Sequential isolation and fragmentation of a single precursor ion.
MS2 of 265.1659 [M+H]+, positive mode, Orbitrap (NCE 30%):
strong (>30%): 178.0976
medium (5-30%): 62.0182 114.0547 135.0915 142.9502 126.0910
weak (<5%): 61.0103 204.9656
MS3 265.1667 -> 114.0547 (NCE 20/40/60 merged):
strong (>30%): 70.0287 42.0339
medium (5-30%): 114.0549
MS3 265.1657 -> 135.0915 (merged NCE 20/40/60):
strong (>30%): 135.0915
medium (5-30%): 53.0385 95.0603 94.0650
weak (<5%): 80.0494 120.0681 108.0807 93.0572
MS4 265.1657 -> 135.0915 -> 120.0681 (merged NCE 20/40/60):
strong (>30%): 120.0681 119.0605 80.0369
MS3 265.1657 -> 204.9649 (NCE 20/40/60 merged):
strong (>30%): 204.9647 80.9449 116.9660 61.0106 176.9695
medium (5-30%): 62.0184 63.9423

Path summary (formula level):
C13H21N4O2+ -(C8H13N3)-> C5H8NO2+
C13H21N4O2+ -(C5H10N2O2)-> C8H11N2+ -(CH3)-> C7H8N2+
1. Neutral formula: C13H20N4O2
2. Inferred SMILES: Cc1cnn(C2CCN(C(=O)N3CCOCC3)C2)c1
